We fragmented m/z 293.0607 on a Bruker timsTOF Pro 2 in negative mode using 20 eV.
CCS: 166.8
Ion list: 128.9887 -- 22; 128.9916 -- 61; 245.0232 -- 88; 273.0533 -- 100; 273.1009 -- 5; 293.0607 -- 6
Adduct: [M-H]-
Formula: C13H12ClFN4O
Smiles: n1nc(NC(=O)c2c(F)cccc2Cl)n2c1CCCC2
Name: 2-chloro-6-fluoro-N-{5H,6H,7H,8H-[1,2,4]triazolo[4,3-a]pyridin-3-yl}benzamide
